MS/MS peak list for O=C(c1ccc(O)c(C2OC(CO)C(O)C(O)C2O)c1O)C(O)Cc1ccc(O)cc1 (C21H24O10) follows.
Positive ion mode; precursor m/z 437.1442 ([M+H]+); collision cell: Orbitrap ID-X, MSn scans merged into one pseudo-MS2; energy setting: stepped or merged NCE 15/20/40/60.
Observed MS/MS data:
mz	height	ion
77.039	0.06	C6H5+
91.054	0.06	C7H7+
107.049	1.00	C7H7O+
119.049	0.15	C8H7O+
131.049	0.05	C9H7O+
147.044	0.15	C9H7O2+
179.034	0.05	C9H7O4+
253.086	0.06	C16H13O3+
271.097	0.08	C16H15O4+
281.081	0.16	C17H13O4+
295.097	0.05	C18H15O4+
299.092	0.14	C17H15O5+
317.102	0.31	C17H17O6+
323.092	0.13	C19H15O5+
341.103	0.11	C19H17O6+
383.113	0.06	C21H19O7+
